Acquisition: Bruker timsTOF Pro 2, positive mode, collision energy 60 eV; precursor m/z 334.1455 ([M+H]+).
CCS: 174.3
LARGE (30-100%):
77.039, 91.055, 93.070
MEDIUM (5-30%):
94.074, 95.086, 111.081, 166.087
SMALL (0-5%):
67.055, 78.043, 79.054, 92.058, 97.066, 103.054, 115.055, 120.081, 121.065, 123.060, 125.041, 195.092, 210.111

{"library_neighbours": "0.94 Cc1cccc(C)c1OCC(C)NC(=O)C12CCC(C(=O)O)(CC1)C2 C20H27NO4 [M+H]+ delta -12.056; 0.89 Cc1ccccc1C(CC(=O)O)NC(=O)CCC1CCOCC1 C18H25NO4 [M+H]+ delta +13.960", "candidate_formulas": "C18H20FNO4 (+1.8 ppm), C15H25Cl2N3O (+2.3 ppm), C14H19N7OS (+3.1 ppm), C10H24FN3O6S (+3.7 ppm), C8H19ClF3N9 (-6.5 ppm); 51 CHNOPSFCl formulas within 10 ppm", "formula": "C18H20FNO4", "fragments": "111.081 C7H11O+, 95.086 C7H11+, 93.070 C7H9+, 91.055 C7H7+, 77.039 C6H5+", "rdbe": "9", "groups": "carboxylic acid; amide; benzene ring; aryl fluoride", "smiles": "O=C(O)C12CCC(C(=O)N3CCOc4cccc(F)c4C3)(CC1)C2"}
